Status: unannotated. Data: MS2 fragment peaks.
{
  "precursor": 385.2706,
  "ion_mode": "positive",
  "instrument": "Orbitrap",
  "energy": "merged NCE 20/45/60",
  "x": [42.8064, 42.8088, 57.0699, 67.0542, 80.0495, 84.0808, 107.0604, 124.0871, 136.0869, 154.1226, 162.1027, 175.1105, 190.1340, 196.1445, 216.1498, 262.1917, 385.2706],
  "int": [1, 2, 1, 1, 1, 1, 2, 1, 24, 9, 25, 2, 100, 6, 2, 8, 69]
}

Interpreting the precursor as [M+H]+ gives M = 385.2706 - 1.0073, i.e. 384.2633 Da.
Searched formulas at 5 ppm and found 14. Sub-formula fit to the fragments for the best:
C21H40N2S2 +0.1 ppm, 3%
C21H32N6O -1.1 ppm, 99%
C13H34ClFN10 -1.9 ppm, 5%
C20H36N2O5 +2.3 ppm, 12%
C18H33FN6O2 -4.1 ppm, 97%
Fragment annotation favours C21H32N6O, with a -1.1 ppm error and RDBE of 9.
Explaining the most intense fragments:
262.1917 C15H24N3O+, loss of C6H9N3
196.1445 C10H18N3O+, loss of C11H15N3
190.1340 C11H16N3+, loss of C10H17N3O
162.1027 C9H12N3+, loss of C12H21N3O
136.0869 C7H10N3+, loss of C14H23N3O
Pieces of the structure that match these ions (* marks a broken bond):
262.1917 *CCCC(C*)Nc1cc(COC)nc(C(C)(C)C)n1
196.1445 *Nc1cc(COC)nc(C(C)(C)C)n1
190.1340 *C1CCCN(c2cc(CC)ncn2)C1
Conclusion: 2-tert-butyl-N-[1-(6-ethylpyrimidin-4-yl)piperidin-3-yl]-6-(methoxymethyl)pyrimidin-4-amine, C21H32N6O, CCc1cc(N2CCCC(Nc3cc(COC)nc(C(C)(C)C)n3)C2)ncn1.
